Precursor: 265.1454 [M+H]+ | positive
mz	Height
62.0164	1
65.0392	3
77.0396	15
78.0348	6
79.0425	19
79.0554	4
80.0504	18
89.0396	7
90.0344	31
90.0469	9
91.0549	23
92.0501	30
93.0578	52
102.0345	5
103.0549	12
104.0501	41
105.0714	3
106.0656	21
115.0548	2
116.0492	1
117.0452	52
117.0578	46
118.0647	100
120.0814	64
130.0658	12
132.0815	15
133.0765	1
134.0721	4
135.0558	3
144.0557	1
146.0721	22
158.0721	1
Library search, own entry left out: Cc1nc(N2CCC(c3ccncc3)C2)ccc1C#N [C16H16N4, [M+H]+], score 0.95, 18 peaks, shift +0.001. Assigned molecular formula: C16H16N4. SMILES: Cc1ccnc(N2CCC(c3ccncc3)C2)c1C#N. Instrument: Bruker timsTOF Pro 2. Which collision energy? 60 eV. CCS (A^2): 164.2.
